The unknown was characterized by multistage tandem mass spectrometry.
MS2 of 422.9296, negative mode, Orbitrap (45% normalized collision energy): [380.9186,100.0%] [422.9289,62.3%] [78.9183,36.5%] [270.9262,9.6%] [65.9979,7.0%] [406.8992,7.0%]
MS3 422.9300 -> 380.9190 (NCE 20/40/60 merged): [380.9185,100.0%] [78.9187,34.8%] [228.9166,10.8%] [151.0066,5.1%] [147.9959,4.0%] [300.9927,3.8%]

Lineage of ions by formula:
C17H10BrCl2N2O2- -(C2H2O)-> C15H8BrCl2N2O-
Ion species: [M-H]-. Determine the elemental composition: C17H11BrCl2N2O2. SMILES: CC(=O)c1c(Nc2ccc(Cl)cc2)[nH]c2c(Br)ccc(Cl)c2c1=O.
